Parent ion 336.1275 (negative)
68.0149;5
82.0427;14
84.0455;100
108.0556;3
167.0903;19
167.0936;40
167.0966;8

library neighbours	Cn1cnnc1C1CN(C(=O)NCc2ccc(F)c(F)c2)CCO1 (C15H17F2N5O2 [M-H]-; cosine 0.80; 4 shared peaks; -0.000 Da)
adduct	[M-H]-
neutral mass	337.1350
candidate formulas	C15H17F2N5O2 (-0.8 ppm), C8H22F2N5O5P (+6.3 ppm), C15H26ClFNO2P (-7.7 ppm); 51 CHNOPSFCl formulas within 10 ppm
formula	C15H17F2N5O2
precursor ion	C15H16F2N5O2-
smiles	Cn1cnnc1C1CN(C(=O)NCc2cc(F)ccc2F)CCO1
instrument	Bruker timsTOF Pro 2
collision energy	stepped 20/40/60 eV
ccs	177.8
